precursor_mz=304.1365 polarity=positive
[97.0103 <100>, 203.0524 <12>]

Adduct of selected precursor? [M+H]+. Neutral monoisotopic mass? 303.1293. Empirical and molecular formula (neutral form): C17H21NO2S. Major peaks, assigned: 203.0524 C12H11OS+; 97.0103 C5H5S+. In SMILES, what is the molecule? c1csc(COc2ccc(CNCC3CCCO3)cc2)c1. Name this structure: N-(tetrahydro-2-furanylmethyl)-N-[4-(2-thienylmethoxy)benzyl]amine. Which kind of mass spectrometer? Orbitrap ID-X. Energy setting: 15% (normalized).
